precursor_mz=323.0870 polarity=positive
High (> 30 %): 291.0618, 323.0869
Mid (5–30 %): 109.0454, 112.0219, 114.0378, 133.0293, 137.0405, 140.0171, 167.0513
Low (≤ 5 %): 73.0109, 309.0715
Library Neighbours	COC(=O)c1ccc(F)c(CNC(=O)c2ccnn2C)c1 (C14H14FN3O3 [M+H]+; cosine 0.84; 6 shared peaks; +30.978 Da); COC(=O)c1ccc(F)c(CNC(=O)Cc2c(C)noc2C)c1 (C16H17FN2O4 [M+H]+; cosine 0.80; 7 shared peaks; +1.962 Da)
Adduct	[M+H]+
Candidate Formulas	C23H11FO (+1.0 ppm), C10H10F4N6O2 (-1.3 ppm), C15H15FN2O3S (+3.0 ppm); 88 CHNOPSFCl formulas within 10 ppm
Formula	C15H15FN2O3S
Fragments	291.0618 C14H12FN2O2S+, 167.0513 C9H8FO2+, 137.0405 C8H6FO+, 112.0219 C5H6NS+, 109.0454 C7H6F+
Neutral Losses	CH4O (methanol) to 291.0618
Rdbe	9
Smiles	COC(=O)c1ccc(F)c(CNC(=O)c2sc(C)nc2C)c1
Name	methyl 3-{[(2,4-dimethyl-1,3-thiazol-5-yl)formamido]methyl}-4-fluorobenzoate
Instrument	Bruker timsTOF Pro 2
Collision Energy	20/40/60 eV combined
Ccs	178.6
